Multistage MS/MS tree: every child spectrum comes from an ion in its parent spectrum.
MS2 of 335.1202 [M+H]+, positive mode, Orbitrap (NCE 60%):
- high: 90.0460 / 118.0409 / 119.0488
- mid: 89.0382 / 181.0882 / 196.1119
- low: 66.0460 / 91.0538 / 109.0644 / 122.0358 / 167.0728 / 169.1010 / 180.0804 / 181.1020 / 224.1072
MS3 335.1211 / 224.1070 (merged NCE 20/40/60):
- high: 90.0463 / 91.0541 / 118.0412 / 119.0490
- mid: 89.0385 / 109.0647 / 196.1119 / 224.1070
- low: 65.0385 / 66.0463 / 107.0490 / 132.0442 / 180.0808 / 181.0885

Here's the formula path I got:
C20H19N2OS+, minus C5H5NS gives C15H14NO+
1. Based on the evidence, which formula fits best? C20H18N2OS
2. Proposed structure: Cc1ccc(NC(=O)c2ccc(CSc3ccccn3)cc2)cc1
